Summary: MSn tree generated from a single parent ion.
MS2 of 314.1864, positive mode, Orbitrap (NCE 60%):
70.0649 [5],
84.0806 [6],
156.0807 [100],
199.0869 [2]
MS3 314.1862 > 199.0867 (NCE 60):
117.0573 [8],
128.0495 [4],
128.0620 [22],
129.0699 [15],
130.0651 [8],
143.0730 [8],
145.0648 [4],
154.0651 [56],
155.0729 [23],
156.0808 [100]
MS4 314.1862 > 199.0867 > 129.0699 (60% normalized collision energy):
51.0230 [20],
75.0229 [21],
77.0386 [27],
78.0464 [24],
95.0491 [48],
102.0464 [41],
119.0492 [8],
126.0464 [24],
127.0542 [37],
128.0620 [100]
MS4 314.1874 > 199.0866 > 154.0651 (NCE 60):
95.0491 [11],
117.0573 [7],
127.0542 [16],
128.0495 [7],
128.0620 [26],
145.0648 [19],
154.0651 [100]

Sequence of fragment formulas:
C18H24N3O2+ -(C6H13NO)-> C12H11N2O+ -(CH3NO)-> C11H8N+
1. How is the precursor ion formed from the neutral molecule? [M+H]+
2. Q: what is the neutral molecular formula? C18H23N3O2
3. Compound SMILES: COC1CCN(C(=O)NCCc2cccc3cccnc23)CC1
